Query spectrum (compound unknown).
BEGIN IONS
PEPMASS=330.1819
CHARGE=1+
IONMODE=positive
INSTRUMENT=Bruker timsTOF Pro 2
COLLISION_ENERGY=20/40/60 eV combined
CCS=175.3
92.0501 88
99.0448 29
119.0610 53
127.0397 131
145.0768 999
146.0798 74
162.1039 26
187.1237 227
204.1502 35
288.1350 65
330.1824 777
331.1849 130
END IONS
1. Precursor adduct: [M+H]+
2. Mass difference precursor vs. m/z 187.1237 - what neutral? C6H9NO3
3. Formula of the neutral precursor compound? C18H23N3O3
4. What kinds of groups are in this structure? ester; amide; methoxy; benzene ring; imidazole
5. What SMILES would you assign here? COC(=O)C1CC1C(=O)NC(C)c1nc2ccccc2n1C(C)C
